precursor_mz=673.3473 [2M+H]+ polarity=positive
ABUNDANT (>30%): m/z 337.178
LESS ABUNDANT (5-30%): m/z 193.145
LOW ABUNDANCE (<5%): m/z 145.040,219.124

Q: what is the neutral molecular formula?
C18H20N6O
MS2 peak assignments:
337.178 C18H21N6O+; 193.145 C10H17N4+
In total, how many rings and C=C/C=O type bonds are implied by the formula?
12
Predicted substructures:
amide, benzene ring, piperidine, pyrazole
Deduced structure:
O=C(c1n[nH]c2ccccc12)N1CCC(c2nnc3n2CCC3)CC1
Which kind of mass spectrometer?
Bruker timsTOF Pro 2
Collision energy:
stepped 20/40/60 eV
Collision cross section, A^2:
251.3
